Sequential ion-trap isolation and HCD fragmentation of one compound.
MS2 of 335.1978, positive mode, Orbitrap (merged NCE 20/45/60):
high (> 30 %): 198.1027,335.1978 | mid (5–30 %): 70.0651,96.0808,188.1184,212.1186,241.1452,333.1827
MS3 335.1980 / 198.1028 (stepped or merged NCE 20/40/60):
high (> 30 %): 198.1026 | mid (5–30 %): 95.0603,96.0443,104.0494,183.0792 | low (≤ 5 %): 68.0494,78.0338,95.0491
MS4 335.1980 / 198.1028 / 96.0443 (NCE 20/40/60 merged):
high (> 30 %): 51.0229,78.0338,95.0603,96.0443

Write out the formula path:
C19H23N6+, minus C7H11N3 gives C12H12N3+
How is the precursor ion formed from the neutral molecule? [M+H]+
What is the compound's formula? C19H22N6
SMILES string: Cc1ccnc(CN2CCC(c3nc(-c4ccccc4)n[nH]3)CC2)n1
